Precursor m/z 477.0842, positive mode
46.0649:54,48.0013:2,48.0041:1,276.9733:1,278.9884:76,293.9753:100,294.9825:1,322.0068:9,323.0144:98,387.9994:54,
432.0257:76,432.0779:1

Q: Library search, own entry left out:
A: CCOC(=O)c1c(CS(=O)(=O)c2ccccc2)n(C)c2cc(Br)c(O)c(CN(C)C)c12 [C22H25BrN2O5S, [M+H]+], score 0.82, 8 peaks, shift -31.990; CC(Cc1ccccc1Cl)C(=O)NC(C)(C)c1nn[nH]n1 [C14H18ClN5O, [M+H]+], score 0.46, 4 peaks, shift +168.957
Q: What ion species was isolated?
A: [M+H]+
Q: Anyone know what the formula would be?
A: C22H25BrN2O3S
Q: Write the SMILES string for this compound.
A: CCOC(=O)c1c(CSc2ccccc2)n(C)c2cc(Br)c(O)c(CN(C)C)c12
Q: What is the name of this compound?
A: Arbidol
Q: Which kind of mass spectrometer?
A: Orbitrap ID-X
Q: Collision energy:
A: NCE 30%
